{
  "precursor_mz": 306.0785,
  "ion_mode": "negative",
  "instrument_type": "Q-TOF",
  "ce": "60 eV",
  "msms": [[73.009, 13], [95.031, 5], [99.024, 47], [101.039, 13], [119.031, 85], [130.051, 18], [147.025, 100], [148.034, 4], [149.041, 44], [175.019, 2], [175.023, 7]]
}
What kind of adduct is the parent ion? [M-H]-. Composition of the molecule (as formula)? C15H14FNO5. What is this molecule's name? 4-[2-(6-fluoro-1-benzofuran-3-yl)acetyl]morpholine-3-carboxylic acid. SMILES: c1oc2cc(F)ccc2c1CC(=O)N1CCOCC1C(=O)O.
